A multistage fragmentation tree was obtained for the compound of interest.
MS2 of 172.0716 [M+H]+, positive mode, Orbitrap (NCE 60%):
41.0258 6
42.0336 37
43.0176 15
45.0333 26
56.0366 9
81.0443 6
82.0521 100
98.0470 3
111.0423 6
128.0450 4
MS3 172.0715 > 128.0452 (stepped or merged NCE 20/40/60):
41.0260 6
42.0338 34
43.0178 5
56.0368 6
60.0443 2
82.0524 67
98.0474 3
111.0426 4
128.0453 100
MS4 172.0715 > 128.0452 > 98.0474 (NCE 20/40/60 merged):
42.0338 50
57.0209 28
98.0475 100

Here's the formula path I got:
C6H10N3O3+ -(C2H4O)-> C4H6N3O2+ -(NO)-> C4H6N2O+
1. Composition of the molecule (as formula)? C6H9N3O3
2. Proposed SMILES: Cc1ncc([N+](=O)[O-])n1CCO
3. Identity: metronidazole
